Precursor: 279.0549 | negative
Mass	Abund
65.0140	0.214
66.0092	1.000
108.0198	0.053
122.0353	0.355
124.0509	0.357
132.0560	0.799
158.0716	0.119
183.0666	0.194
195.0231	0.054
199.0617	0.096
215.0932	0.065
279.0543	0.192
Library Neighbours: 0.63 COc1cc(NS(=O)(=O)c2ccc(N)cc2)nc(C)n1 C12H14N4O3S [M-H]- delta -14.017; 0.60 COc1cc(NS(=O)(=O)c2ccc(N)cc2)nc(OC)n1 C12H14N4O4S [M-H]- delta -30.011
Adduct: [M-H]-
Formula: C11H12N4O3S
Precursor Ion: C11H11N4O3S-
Fragments: 124.0509 C5H6N3O-; 122.0353 C5H4N3O-; 108.0198 C4H2N3O-; 65.0140 C3HN2-
Rdbe: 8
Smiles: COc1cc(NS(=O)(=O)c2ccc(N)cc2)ncn1
Name: sulfamonomethoxine
Instrument: Orbitrap ID-X
Collision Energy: NCE 45
